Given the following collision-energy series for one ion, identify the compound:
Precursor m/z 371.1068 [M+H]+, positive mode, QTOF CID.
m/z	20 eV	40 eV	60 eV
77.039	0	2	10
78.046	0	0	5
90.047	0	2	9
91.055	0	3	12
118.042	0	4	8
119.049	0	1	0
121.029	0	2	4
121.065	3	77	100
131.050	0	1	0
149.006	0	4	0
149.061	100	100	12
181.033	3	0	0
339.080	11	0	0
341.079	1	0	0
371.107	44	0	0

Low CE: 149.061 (C9H9O2+) most intense. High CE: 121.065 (C8H9O+) most intense.
fragments: 339.080 C18H15N2O3S+; 149.061 C9H9O2+; 121.065 C8H9O+; 91.055 C7H7+
formula: C19H18N2O4S
smiles: c1cc(CSc2nnc(-c3ccccc3OCC)o2)ccc1C(=O)OC
